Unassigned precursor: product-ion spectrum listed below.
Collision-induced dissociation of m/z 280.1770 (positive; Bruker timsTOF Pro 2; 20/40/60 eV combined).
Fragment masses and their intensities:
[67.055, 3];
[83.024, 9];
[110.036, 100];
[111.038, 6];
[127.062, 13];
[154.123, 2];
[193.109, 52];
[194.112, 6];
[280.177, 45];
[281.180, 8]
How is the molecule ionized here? [M+H]+. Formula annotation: C13H21N5O2. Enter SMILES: Cn1ncc(C(=O)NC2CCCC2N2CCC(O)C2)n1. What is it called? N-[(1R,2S)-2-(3-hydroxypyrrolidin-1-yl)cyclopentyl]-2-methyl-2H-1,2,3-triazole-4-carboxamide.
